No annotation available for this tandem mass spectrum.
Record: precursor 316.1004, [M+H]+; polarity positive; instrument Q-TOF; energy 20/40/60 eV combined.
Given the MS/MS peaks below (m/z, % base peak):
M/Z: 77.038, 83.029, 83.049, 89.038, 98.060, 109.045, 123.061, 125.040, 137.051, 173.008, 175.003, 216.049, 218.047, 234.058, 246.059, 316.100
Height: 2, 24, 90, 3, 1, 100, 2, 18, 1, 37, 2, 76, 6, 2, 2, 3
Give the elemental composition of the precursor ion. C14H19FNO4S+. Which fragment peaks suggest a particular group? 109.045 = fluorobenzyl, 77.038 = phenyl. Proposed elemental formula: C14H18FNO4S. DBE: 6. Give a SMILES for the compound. Cc1cccc(S(=O)(=O)N2CCOCC23CCOC3)c1F.
